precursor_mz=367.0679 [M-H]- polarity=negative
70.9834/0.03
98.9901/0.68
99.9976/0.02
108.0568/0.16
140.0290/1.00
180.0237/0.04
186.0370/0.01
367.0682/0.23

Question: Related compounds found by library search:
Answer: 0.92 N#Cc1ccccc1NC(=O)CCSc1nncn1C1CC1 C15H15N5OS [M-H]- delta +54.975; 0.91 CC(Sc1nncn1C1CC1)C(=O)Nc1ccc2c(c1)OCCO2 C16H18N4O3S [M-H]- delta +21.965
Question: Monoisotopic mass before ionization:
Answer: 368.0755
Question: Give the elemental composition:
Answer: C15H14F2N4O3S
Question: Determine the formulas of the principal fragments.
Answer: 180.0237 C7H6N3OS-; 140.0290 C5H6N3S-; 108.0568 C5H6N3-
Question: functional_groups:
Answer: amide, imide, thioether, benzene ring
Question: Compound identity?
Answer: N-{2-[(4-cyclopropyl-4H-1,2,4-triazol-3-yl)sulfanyl]acetyl}-4-(difluoromethoxy)benzamide
Question: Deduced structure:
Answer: O=C(CSc1nncn1C1CC1)NC(=O)c1ccc(OC(F)F)cc1
Question: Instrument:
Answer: Bruker timsTOF Pro 2
Question: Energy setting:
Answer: 20/40/60 eV combined
Question: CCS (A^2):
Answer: 183.8
